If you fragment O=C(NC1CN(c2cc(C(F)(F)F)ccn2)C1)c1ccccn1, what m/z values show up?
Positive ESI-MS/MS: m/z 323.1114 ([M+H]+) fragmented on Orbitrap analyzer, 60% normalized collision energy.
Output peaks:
80.0492 13 C5H6N+
96.0441 69
124.0391 33
161.0708 10 C9H9N2O+
164.0317 23
175.0477 76 C7H6F3N2+
201.0633 100 C9H8F3N2+
244.0693 14 C10H9F3N3O+
